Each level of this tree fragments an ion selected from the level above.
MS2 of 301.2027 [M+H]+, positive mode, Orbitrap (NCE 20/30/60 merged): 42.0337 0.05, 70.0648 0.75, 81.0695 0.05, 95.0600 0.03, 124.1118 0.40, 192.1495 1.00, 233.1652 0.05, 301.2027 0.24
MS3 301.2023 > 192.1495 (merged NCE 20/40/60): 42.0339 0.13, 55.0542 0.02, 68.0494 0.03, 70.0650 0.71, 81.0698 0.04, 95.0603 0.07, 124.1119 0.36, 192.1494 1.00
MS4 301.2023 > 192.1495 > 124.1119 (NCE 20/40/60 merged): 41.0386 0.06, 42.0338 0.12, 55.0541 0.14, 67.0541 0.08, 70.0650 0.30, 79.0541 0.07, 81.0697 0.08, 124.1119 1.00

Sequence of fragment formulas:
C17H25N4O+ -(C6H7NO)-> C11H18N3+ -(C3H4N2)-> C8H14N+
Elemental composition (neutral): C17H24N4O. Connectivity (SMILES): Cc1cccc(OCC2CCCN(CCn3cccn3)C2)n1. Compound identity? 2-methyl-6-({1-[2-(1H-pyrazol-1-yl)ethyl]piperidin-3-yl}methoxy)pyridine.
